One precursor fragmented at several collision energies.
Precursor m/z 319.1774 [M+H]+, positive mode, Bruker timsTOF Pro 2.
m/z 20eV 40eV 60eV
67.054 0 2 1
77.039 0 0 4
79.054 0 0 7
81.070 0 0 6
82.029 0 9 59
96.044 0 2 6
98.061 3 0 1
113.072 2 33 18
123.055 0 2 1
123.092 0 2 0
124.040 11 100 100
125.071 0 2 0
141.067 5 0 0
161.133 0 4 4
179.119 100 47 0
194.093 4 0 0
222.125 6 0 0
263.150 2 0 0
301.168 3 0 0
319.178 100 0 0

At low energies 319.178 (C16H23N4O3+) dominates the spectrum; 124.040 (C6H6NO2+) does so at high energies.
- Assign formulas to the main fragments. 179.119 C10H15N2O+, 124.040 C6H6NO2+, 113.072 C5H9N2O+, 82.029 C4H4NO+
- Neutral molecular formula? C16H22N4O3
- Structure, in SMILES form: CCc1nnc(CC2CCC(NC(=O)c3nc(C)oc3C)C2)o1
